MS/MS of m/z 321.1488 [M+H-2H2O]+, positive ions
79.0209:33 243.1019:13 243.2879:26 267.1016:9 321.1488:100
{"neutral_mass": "356.1624", "formula": "C21H24O5", "neutral_losses": "C6H6 (benzene) to 243.1019", "smiles": "C(=O)(O)c1c(CCc2ccccc2)cc(OC)c2c1OC(C(C)(C)O)C2", "instrument": "Orbitrap ID-X", "collision_energy": "NCE 20%"}
